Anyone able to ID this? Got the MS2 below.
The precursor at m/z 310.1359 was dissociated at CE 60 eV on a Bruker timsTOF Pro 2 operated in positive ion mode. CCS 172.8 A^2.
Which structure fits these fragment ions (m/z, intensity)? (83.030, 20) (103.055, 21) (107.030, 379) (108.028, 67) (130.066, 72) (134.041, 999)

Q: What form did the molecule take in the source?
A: [M+H]+
Q: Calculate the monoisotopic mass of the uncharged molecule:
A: 309.1277
Q: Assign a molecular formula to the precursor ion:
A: C18H17FN3O+
Q: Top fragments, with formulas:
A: 134.041 C8H5FN+, 130.066 C9H8N+, 107.030 C7H4F+
Q: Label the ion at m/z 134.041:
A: C8H5FN+
Q: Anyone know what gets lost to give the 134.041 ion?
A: C10H12N2O
Q: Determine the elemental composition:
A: C18H16FN3O
Q: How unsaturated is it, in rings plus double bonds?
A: 12
Q: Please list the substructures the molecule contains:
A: amide; tertiary amine; nitrile; benzene ring; aryl fluoride
Q: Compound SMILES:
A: N#Cc1ccc(F)c(CN2Cc3ccccc3CC2C(N)=O)c1
